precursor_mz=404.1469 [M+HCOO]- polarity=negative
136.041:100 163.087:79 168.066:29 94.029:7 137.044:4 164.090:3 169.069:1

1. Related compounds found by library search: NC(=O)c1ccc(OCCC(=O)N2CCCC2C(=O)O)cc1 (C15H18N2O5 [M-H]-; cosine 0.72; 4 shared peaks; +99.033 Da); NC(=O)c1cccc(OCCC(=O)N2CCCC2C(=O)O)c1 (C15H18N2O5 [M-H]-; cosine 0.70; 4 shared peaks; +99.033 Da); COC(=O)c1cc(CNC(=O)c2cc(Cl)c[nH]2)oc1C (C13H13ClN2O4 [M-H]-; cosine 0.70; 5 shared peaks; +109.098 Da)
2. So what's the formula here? C18H21N3O5
3. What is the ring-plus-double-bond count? 10
4. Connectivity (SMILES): COC(=O)c1cc(CNC(=O)NCCNC(=O)c2ccccc2)oc1C
5. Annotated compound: methyl 2-methyl-5-[({[2-(phenylformamido)ethyl]carbamoyl}amino)methyl]furan-3-carboxylate
6. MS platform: Bruker timsTOF Pro 2
7. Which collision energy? 40 eV
8. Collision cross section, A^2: 200.2
